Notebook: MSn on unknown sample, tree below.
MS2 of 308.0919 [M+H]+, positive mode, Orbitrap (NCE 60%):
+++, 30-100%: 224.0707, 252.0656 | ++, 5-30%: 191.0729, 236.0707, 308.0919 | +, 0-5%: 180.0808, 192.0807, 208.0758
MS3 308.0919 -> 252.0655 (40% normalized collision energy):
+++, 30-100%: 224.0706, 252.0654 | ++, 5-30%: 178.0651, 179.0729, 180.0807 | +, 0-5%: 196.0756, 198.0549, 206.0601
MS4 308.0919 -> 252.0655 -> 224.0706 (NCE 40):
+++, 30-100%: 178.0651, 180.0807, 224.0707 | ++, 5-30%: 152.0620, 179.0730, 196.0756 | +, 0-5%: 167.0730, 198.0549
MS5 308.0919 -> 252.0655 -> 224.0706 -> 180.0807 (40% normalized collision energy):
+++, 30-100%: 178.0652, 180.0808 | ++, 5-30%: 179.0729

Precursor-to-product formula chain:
C18H14NO4+ -(C3H4O)-> C15H10NO3+ -(CO)-> C14H10NO2+ -(CO2)-> C13H10N+
Question: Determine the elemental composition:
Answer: C18H13NO4
Question: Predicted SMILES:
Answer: O=C(O)c1cc(-c2ccc3c(c2)OCCO3)nc2ccccc12
